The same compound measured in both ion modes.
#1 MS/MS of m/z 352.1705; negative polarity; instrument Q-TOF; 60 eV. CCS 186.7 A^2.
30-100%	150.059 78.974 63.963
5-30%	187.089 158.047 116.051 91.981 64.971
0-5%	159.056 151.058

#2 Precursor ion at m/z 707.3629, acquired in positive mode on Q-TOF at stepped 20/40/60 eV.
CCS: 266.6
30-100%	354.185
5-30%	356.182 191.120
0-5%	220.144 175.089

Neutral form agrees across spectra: 353.1778 from 352.1705 as [M-H]-; 353.1778 from 707.3629 as [2M+H]+.
Formula: C17H27N3O3S
Fragments: from the [M-H]- precursor, 158.047 C9H6N2O-; 150.059 C5H12NO2S-; 91.981 CH2NO2S-; 78.974 HNO2S-; 63.963 O2S-
Smiles: CCN1C(=O)CC(CNS(=O)(=O)CC(C)(C)C)C1c1cccnc1
